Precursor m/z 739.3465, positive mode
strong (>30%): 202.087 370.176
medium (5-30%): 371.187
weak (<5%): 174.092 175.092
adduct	[2M+H]+
neutral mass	369.1689
formula	C20H23N3O4
fragments	370.176 C20H24N3O4+, 202.087 C12H12NO2+
smiles	O=C(C1CCCN1C(=O)c1ccccc1)N1CCC(c2cc(O)no2)CC1
instrument	Bruker timsTOF Pro 2
collision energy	20 eV
ccs	258.3
